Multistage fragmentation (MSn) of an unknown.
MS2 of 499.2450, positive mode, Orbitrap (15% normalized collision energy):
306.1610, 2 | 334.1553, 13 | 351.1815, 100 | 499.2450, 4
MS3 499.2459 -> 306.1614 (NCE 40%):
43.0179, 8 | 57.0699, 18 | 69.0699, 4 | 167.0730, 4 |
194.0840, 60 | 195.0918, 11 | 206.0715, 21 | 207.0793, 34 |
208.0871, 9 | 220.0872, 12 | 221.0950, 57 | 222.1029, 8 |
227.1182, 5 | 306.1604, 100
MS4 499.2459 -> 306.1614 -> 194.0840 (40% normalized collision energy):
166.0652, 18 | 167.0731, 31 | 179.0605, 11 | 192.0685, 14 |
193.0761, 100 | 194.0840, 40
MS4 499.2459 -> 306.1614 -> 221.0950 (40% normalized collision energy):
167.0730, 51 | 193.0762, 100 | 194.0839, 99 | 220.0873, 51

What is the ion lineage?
C28H31N6O3+ -(C9H11N3O2)-> C19H20N3O+ -(C6H10NO)-> C13H10N2+
{"adduct": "[M+H]+", "formula": "C28H30N6O3", "class": "1,4-benzodiazepines", "name": "Sograzepide", "smiles": "c1ccc(NC(=O)NC2N=C(c3ccccn3)c3ccccc3N(CC(=O)C(C)(C)C)C2=O)cc1NC"}
